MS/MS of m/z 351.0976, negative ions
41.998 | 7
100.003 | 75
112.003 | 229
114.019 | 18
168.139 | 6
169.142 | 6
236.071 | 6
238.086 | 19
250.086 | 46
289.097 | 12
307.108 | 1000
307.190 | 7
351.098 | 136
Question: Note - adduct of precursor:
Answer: [M-H]-
Question: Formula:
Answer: C19H16N2O5
Question: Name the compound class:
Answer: Amino acids, peptides, and analogues
Question: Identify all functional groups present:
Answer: carboxylic acid, amide, benzene ring, pyridine
Question: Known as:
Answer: Roxadustat
Question: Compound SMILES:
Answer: c1(C)nc(C(=O)NCC(=O)O)c(O)c2ccc(Oc3ccccc3)cc12
Question: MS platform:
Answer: Orbitrap ID-X
Question: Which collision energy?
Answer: 20% (normalized)
